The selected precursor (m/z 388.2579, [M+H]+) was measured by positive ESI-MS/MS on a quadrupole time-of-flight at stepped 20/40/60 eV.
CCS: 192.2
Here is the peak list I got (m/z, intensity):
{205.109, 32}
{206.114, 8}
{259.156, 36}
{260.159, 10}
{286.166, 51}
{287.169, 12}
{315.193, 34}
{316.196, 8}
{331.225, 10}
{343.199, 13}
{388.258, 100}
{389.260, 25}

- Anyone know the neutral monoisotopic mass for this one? 387.2495
- Write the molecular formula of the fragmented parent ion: C18H30N9O+
- What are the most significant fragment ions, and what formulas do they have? 343.199 C16H23N8O+, 286.166 C15H20N5O+, 259.156 C14H19N4O+, 205.109 C10H13N4O+
- Chemical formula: C18H29N9O
- Double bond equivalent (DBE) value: 9
- 2D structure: CN(C)CC1CC(O)CN1c1cc(N2CCC(c3nnnn3C)CC2)ncn1
